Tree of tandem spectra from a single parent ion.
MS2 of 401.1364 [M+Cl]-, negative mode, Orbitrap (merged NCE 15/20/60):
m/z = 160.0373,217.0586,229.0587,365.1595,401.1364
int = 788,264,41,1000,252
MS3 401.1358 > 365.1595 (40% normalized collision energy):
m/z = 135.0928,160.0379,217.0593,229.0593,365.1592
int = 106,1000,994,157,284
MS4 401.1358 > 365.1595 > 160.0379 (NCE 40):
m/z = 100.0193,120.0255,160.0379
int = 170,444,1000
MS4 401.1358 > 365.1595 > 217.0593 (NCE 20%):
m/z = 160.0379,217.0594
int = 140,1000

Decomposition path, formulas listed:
C18H21ClF3N4O- -(ClH)-> C18H20F3N4O- -(C11H15N3O)-> C7H5F3N-
C18H21ClF3N4O- -(ClH)-> C18H20F3N4O- -(C9H12N2)-> C9H8F3N2O-
What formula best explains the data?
C18H21F3N4O
Can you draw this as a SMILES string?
Cn1nccc1C1CCCN(CC(=O)Nc2cccc(C(F)(F)F)c2)C1
